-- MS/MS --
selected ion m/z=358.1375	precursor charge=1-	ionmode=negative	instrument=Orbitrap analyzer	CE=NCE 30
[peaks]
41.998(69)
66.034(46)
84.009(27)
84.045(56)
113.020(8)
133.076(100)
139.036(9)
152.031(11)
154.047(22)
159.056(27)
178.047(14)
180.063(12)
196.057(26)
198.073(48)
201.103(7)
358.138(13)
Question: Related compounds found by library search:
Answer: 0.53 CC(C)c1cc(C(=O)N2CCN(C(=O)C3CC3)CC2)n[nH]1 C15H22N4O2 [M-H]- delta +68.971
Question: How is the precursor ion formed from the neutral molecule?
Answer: [M-H]-
Question: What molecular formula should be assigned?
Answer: C19H19F2N3O2
Question: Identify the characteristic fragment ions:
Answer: 41.998 = cyanate
Question: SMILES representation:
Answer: O=C(Nc1ccc2c(n1)CCC2)N1CC(O)CC1c1ccc(F)c(F)c1
